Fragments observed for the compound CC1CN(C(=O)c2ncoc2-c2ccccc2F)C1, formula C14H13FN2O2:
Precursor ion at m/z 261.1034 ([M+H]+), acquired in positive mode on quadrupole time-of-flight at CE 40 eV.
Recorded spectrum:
Tall [over 30%]: [123.024 134.040]
Medium [5 to 30%]: [107.029 162.036 190.030]
Short [up to 5%]: [95.029]
CCS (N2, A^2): 151.0
